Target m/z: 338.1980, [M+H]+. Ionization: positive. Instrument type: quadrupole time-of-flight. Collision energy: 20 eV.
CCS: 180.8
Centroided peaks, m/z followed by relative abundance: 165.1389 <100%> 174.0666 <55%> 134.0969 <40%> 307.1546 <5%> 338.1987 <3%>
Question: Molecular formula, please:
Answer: C19H23N5O
Question: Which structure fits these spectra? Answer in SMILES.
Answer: c1cc(CN(C)Cc2c(O)nnn2-c2ccccc2)cc(N(C)C)c1
